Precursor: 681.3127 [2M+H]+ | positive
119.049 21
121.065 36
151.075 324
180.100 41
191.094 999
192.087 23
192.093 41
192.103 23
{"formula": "C18H20N4O3", "precursor_ion": "C36H41N8O6+", "fragments": "191.094 C9H11N4O+; 151.075 C9H11O2+; 121.065 C8H9O+", "smiles": "COc1ccccc1C(CO)NCc1nc(-c2cc(C)ccn2)no1", "instrument": "Bruker timsTOF Pro 2", "collision_energy": "40 eV", "ccs": "255.8"}
